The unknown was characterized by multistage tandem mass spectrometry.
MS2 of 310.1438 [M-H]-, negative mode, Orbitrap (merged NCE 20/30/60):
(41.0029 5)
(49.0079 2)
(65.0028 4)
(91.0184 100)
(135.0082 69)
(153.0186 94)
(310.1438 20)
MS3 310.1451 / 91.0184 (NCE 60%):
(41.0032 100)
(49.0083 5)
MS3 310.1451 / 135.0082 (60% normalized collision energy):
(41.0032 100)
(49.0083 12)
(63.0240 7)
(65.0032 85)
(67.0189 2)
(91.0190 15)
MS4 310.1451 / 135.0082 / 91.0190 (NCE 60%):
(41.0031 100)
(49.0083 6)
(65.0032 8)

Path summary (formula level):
C19H20NO3-, minus C13H17NO2 gives C6H3O-
C19H20NO3-, minus C12H17N gives C7H3O3-, minus CO2 gives C6H3O-
formula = C19H21NO3
smiles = O=C(c1ccc(O)cc1O)N1CCCCC1Cc1ccccc1
